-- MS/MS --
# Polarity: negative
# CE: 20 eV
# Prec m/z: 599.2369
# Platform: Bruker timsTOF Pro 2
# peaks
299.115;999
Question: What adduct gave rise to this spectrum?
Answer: [2M-H]-
Question: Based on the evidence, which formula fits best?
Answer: C15H16N4O3
Question: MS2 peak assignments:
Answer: 299.115 C15H15N4O3-
Question: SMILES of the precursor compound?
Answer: C1CC(C(=O)O)CN1C(=O)c1ccc(-c2nnc(C)[nH]2)cc1
Question: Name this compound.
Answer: 1-[4-(5-methyl-4H-1,2,4-triazol-3-yl)benzoyl]pyrrolidine-3-carboxylic acid
